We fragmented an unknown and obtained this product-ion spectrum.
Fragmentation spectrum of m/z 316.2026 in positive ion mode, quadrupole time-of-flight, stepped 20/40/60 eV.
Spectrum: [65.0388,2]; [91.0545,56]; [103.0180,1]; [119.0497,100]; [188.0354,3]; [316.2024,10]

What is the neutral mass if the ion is [M+H]+? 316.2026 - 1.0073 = 315.1953 Da.
Taking C18H25N3O2 from the 18 candidates at 10 ppm (+2.1 ppm error, RDBE 8).
Fragments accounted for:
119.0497 C8H7O+, loss of C10H19N3O
91.0545 C7H7+, loss of C11H19N3O2
What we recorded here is 7-(2-methylbenzoyl)-2-(2-methylpropyl)-octahydroimidazo[1,5-a]pyrazin-3-one, with formula C18H25N3O2 and SMILES Cc1ccccc1C(=O)N1CCN2C(=O)N(CC(C)C)CC2C1.
